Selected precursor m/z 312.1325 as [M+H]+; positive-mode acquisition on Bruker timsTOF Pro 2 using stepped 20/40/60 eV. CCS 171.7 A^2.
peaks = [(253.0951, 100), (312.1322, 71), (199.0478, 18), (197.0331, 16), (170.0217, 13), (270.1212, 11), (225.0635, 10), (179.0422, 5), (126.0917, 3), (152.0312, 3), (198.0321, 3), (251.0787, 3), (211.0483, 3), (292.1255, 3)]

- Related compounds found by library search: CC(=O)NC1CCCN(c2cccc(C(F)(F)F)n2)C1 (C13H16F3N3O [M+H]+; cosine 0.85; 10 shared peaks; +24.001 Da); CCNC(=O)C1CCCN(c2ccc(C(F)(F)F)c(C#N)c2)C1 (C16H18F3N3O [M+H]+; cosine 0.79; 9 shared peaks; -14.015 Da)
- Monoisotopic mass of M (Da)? 311.1245
- Neutral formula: C15H16F3N3O
- Name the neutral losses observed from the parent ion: C2H2O (ketene) to 270.1212
- Best-matching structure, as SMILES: CC(=O)NC1CCN(c2ccc(C#N)c(C(F)(F)F)c2)CC1
